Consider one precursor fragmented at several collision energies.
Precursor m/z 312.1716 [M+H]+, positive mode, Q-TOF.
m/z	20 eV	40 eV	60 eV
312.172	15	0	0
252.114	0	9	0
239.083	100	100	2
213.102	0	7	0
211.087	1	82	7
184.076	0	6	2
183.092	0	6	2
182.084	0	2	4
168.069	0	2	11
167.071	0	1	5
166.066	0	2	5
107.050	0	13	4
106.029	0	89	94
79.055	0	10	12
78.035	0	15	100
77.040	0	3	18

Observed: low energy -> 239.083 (C14H11N2O2+) base peak; high energy -> 78.035 (C5H4N+) base peak.
formula	C18H21N3O2
smiles	c1(NC(=O)c2cccnc2)ccc(C)c(C(=O)N(C)C(C)C)c1
